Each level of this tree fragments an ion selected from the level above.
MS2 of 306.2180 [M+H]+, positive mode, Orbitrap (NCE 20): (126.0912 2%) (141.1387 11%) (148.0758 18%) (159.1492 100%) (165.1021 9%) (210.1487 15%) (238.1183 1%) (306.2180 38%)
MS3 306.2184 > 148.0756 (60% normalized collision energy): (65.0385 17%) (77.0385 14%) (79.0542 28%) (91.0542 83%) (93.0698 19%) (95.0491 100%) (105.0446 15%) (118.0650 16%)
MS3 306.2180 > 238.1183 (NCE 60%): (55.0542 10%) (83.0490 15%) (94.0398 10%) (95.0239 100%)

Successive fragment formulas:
C17H28N3O2+ -(C8H18N2O)-> C9H10NO+
{"formula": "C17H27N3O2", "smiles": "CC(C)(O)CN1CCN(C(=O)c2cc3c([nH]2)CCCC3)CC1"}
